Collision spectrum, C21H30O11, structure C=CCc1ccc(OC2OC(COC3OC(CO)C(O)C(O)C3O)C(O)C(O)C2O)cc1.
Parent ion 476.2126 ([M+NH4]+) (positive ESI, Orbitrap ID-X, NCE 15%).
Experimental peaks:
mass,Abundance,Annotation
85.0283,0.33,C4H5O2+
97.0284,0.06,C5H5O2+
127.0388,0.22,C6H7O3+
145.0495,1.00,C6H9O4+
163.0601,0.68,C6H11O5+
180.0869,0.05,
201.0910,0.04,C13H13O2+
261.1120,0.05,C15H17O4+
271.0815,0.03,C12H15O7+
289.0920,0.07,C12H17O8+
325.1129,0.35,C12H21O10+
476.2115,0.03,
